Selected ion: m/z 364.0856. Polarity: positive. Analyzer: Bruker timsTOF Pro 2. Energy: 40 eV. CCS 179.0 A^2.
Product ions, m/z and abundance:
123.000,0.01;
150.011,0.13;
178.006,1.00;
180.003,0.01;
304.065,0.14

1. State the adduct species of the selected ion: [M+H]+
2. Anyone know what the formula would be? C20H14ClN3O2
3. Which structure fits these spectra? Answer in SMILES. Cc1onc(-c2ccccc2Cl)c1C(=O)Nc1cccc2cccnc12
4. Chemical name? 3-(2-chlorophenyl)-5-methyl-N-(quinolin-8-yl)-1,2-oxazole-4-carboxamide
